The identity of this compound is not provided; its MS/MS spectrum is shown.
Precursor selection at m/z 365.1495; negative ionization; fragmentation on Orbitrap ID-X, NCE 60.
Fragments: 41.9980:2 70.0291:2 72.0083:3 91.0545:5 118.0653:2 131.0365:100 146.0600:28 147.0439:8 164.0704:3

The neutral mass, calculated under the [M-H]- assumption, is 365.1495 + 1.0073 = 366.1568 Da.
formula_candidates=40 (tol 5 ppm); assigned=C21H22N2O4; error=-3.2 ppm; rdbe=12
Peak-by-peak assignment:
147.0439 C9H7O2-, loss of C12H14N2O2
146.0600 C9H8NO-, loss of C12H13NO3
131.0365 C8H5NO-, loss of C13H16NO3
91.0545 C7H7-, loss of C14H14N2O4
Ontology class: Amino acids, peptides, and analogues
Confirmed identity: EiM08-13459, C21H22N2O4, COc1cccc2ccn(CCC(=O)NC(Cc3ccccc3)C(=O)O)c12
